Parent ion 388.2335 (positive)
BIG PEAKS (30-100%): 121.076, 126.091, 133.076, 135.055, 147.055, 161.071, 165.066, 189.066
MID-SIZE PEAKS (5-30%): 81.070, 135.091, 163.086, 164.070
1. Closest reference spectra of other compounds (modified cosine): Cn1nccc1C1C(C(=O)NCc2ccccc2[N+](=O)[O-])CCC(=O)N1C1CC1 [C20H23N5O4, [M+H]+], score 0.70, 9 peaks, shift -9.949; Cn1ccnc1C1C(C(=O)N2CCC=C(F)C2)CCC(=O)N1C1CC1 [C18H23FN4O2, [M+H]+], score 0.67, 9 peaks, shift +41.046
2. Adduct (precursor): [M+H]+
3. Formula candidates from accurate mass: C14H30N9O2P (+0.6 ppm), C16H34FNO8 (-1.6 ppm), C20H29N5O3 (-2.1 ppm), C13H35ClN7O2P (-4.2 ppm); 24 CHNOPSFCl formulas within 5 ppm
4. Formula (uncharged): C20H29N5O3
5. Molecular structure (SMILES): O=C1CCC(C(=O)N2CCCC(CC(N)=O)C2)C(c2cncn2C)N1C1CC1
6. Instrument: Orbitrap ID-X
7. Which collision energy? NCE 60%
